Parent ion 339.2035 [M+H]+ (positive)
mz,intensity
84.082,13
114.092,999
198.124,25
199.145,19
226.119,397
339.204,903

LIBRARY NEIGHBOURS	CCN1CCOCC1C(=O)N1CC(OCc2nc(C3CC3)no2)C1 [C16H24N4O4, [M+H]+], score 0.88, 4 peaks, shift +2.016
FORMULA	C16H26N4O4
NAME	4-ethyl-3-(3-{[5-(propan-2-yl)-1,3,4-oxadiazol-2-yl]methoxy}azetidine-1-carbonyl)morpholine
SMILES	N1(C(=O)C2COCCN2CC)CC(OCc2nnc(C(C)C)o2)C1
INSTRUMENT	Bruker timsTOF Pro 2
COLLISION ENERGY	20 eV
CCS	178.7
